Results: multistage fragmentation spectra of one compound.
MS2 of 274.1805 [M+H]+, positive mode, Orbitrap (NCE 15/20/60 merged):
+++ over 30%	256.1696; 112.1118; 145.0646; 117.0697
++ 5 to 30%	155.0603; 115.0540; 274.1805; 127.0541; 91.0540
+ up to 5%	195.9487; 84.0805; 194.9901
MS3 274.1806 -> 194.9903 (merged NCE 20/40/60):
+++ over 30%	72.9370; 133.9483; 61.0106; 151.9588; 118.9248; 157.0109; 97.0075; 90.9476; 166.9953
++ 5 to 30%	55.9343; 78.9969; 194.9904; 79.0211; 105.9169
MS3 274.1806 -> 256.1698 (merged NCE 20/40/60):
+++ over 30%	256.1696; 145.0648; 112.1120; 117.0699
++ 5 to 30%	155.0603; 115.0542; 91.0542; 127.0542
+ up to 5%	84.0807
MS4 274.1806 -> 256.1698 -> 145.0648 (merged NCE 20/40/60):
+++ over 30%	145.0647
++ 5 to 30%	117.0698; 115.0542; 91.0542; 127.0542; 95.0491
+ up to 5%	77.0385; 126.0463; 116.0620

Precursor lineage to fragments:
C17H24NO2+ -(H2O)-> C17H22NO+ -(C7H13N)-> C10H9O+
Formula: C17H23NO2
Smiles: CC(C)(O)C1CCCN1C(=O)C1CC1c1ccccc1
